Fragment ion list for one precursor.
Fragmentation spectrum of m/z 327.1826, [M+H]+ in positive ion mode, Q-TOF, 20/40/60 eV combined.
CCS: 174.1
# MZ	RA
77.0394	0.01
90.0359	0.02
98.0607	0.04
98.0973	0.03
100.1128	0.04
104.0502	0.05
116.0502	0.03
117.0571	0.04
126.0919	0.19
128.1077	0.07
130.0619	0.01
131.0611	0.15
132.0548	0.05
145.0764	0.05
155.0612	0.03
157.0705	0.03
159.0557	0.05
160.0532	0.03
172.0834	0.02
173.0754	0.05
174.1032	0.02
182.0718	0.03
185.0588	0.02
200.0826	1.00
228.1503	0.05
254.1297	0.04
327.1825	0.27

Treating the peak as [M+H]+ leaves a neutral of 327.1826 - 1.0073 = 326.1753 Da.
Mass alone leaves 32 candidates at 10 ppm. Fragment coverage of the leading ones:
C16H27N2O3P -1.9 ppm, 89%
C18H22N4O2 +3.2 ppm, 92%
C13H23ClN8 +5.8 ppm, 84%
Going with C18H22N4O2 here - most fragments fit it, +3.2 ppm off, RDBE 10.
Working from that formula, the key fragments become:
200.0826 C11H10N3O+, loss of C7H13NO
159.0557 C9H7N2O+, loss of C9H16N2O
145.0764 C9H9N2+, loss of C9H14N2O2
128.1077 C7H14NO+, loss of C11H9N3O
126.0919 C7H12NO+, loss of C11H11N3O
104.0502 C7H6N+, loss of C11H17N3O2
98.0607 C5H8NO+, loss of C13H15N3O
ID: C=C(C)CN(CC)C(=O)C(=O)Nc1ccccc1-n1nccc1C  FORMULA: C18H22N4O2
